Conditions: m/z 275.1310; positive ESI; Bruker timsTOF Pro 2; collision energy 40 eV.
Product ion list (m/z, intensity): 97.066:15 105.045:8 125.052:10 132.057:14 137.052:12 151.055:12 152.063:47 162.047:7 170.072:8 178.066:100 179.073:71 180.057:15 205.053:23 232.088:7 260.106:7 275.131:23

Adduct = [M+H]+
Neutral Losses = CH3 (a methyl radical) to 260.106
Formula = C14H15FN4O
Smiles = CC1(C)CC1C(=O)Nc1ccc(-n2cncn2)c(F)c1
